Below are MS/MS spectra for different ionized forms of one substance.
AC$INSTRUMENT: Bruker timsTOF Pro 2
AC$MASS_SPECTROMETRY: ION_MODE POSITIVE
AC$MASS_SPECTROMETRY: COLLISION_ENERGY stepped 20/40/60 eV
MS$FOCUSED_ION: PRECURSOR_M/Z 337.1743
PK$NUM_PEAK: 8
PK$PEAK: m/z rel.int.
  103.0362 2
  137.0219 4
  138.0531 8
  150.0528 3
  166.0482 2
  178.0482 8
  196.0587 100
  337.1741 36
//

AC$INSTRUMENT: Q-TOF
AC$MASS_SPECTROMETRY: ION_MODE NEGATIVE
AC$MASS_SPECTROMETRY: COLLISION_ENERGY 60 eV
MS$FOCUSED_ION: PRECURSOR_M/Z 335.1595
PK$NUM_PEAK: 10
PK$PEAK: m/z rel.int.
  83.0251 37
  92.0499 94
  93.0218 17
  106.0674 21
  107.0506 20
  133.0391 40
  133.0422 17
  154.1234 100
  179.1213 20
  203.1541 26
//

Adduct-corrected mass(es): 336.1670 from 337.1743 as [M+H]+, 336.1668 from 335.1595 as [M-H]-.
Give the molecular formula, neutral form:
C15H23F3N2O3
Major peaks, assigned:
from the [M-H]- precursor, 203.1541 C13H19N2-; 154.1234 C9H16NO-; 107.0506 C7H7O-; 92.0499 C6H6N-; 83.0251 C3H3N2O-
2D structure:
O=C(CN1CC(C(=O)O)C(C(F)(F)F)C1)NCC1CCCCC1
Proposed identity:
(3S,4S)-1-{[(cyclohexylmethyl)carbamoyl]methyl}-4-(trifluoromethyl)pyrrolidine-3-carboxylic acid
